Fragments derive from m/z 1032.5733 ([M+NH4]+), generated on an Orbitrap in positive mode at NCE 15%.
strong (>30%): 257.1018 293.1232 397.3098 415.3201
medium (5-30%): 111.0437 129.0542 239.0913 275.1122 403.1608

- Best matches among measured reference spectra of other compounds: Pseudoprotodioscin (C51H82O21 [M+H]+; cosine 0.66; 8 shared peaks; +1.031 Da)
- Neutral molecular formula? C51H82O20
- Can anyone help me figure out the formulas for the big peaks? 415.3201 C27H43O3+, 397.3098 C27H41O2+, 293.1232 C12H21O8+, 275.1122 C12H19O7+, 257.1018 C12H17O6+, 129.0542 C6H9O3+, 111.0437 C6H7O2+
- Natural-product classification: Terpenoids / Steroids / Spirostane steroids
- Which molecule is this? Formosanin C
- Enter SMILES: C1(OC2C(C)OC(OC3C(CO)OC(OC4CCC5(C)C(=CCC6C5CCC5(C)C6CC6OC7(CCC(C)CO7)C(C)C65)C4)C(OC4OC(C)C(O)C(O)C4O)C3O)C(O)C2O)OC(C)C(O)C(O)C1O
- Biological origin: Paris polyphylla, Trachycarpus wagnerianus, Trachycarpus fortunei and 2 more
